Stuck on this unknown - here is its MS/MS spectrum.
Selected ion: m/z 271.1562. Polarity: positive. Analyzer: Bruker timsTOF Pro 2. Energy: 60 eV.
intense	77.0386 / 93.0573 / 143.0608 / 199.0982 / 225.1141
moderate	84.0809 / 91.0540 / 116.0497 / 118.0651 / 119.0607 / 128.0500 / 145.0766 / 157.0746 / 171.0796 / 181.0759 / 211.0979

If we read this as [M+H]+, the neutral should be 271.1562 - 1.0073 = 270.1489 Da.
Of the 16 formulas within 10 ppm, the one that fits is C15H18N4O (+3.2 ppm, RDBE 9).
Candidate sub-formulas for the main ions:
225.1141 C13H13N4+, loss of C2H6O
211.0979 C12H11N4+, loss of C3H8O
199.0982 C11H11N4+, loss of C4H8O
145.0766 C9H9N2+, loss of C6H10N2O
143.0608 C9H7N2+, loss of C6H12N2O
119.0607 C7H7N2+, loss of C8H12N2O
93.0573 C6H7N+, loss of C9H12N3O
84.0809 C5H10N+, loss of C10H9N3O; tetrahydropyridinium (piperidine type)
77.0386 C6H5+, loss of C9H14N4O; phenyl
Putative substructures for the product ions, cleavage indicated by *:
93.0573 *Nc1ccccc1
84.0809 *C1CCCN(*)C1
77.0386 *c1ccccc1
With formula C15H18N4O, the structure that explains the spectrum is OC1CCCN(c2cc(Nc3ccccc3)ncn2)C1.
